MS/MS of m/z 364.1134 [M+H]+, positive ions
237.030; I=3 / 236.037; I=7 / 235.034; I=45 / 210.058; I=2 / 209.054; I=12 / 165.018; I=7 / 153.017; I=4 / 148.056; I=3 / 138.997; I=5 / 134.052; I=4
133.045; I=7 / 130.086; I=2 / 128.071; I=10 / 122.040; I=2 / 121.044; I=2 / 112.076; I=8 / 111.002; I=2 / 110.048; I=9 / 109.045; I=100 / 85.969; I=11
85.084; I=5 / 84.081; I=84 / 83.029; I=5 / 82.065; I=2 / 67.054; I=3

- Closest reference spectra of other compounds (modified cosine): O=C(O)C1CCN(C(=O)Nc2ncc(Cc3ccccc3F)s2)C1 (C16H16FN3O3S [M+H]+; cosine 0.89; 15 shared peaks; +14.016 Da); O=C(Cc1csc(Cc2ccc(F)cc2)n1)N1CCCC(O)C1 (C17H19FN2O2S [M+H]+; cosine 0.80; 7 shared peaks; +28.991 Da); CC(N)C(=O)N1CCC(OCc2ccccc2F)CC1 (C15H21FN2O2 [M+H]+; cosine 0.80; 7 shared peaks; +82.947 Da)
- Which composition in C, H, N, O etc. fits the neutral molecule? C17H18FN3O3S
- What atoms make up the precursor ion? C17H19FN3O3S+
- Assign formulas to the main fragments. 235.034 C11H8FN2OS+; 109.045 C7H6F+; 84.081 C5H10N+
- What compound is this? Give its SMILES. O=C(O)C1CCCN(C(=O)Nc2ncc(Cc3ccc(F)cc3)s2)C1
- MS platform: Bruker timsTOF Pro 2
- CE: 60 eV
- CCS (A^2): 185.6
